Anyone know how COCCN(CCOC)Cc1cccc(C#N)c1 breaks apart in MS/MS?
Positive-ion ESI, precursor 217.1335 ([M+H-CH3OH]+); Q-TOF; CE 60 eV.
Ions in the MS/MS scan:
| m/z | rel. int. | ion |
|---|---|---|
| 61.008 | 2 |  |
| 63.023 | 3 |  |
| 65.038 | 3 |  |
| 88.020 | 3 |  |
| 89.039 | 100 | C7H5+ |
| 90.034 | 12 |  |
| 102.032 | 2 | C7H4N+ |
| 116.051 | 40 | C8H6N+ |
CCS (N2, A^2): 152.1
